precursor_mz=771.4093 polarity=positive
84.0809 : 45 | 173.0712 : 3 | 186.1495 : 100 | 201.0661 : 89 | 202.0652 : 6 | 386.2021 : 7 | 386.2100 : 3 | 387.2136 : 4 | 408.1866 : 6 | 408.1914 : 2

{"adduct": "[2M+H]+", "formula": "C21H27N3O4", "fragments": "201.0661 C11H9N2O2+; 186.1495 C10H20NO2+; 84.0809 C5H10N+", "diagnostic_ions": "84.0809 = tetrahydropyridinium (piperidine type)", "groups": "amide; benzene ring; piperidine; pyrimidine", "smiles": "O=C(CCc1nc2ccccc2c(=O)[nH]1)N1CCC(OCC2CCCO2)CC1", "instrument": "Bruker timsTOF Pro 2", "collision_energy": "60 eV", "ccs": "270.3"}
